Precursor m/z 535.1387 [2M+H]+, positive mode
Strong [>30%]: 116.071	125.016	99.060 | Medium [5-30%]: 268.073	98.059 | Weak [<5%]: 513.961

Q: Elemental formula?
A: C13H14ClNO3
Q: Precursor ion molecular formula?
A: C26H29Cl2N2O6+
Q: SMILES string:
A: O=C(O)C1CCN(C(=O)Cc2cccc(Cl)c2)C1
Q: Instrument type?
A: Bruker timsTOF Pro 2
Q: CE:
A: 60 eV
Q: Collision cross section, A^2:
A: 220.8
